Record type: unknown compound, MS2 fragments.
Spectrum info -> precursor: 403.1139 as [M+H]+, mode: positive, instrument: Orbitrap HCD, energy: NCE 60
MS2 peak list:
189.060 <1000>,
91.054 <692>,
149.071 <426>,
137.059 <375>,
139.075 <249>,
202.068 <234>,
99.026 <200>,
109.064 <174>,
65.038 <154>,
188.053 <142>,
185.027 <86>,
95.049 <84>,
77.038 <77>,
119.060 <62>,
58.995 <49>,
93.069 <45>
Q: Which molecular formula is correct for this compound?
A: C20H22N2O3S2
Q: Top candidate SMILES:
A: COc1ccc(S(=O)(=O)NCCc2sc(-c3ccccc3)nc2C)cc1C
